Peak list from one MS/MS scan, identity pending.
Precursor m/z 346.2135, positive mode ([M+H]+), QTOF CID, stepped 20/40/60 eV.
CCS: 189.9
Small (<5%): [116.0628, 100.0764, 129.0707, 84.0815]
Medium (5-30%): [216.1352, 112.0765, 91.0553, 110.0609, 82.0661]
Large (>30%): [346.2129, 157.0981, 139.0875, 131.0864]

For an [M+H]+ ion, the uncharged species has mass 346.2135 - 1.0073 = 345.2062 Da.
Searched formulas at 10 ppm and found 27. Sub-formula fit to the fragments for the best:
C16H28FN3O4 -0.5 ppm, 86%
C19H27N3O3 +2.8 ppm, 100%
C13H28N7O2P +5.8 ppm, 99%
C12H24FN9O2 +7.3 ppm, 99%
Result: C19H27N3O3 explains the most MS/MS signal at +2.8 ppm, RDBE 8.
Fragment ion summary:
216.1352 C9H18N3O3+, loss of C10H10
157.0981 C7H13N2O2+, loss of C12H15NO
139.0875 C7H11N2O+, loss of C12H17NO2
131.0864 C10H11+, loss of C9H17N3O3
112.0765 C6H10NO+, loss of C13H18N2O2
110.0609 C6H8NO+, loss of C13H20N2O2
91.0553 C7H7+, loss of C12H21N3O3; benzyl/tropylium
82.0661 C5H8N+, loss of C14H20N2O3
Assigned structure NC(=O)C1(O)CCCN(CCC(=O)NC2CCCc3ccccc32)C1; molecular formula C19H27N3O3.
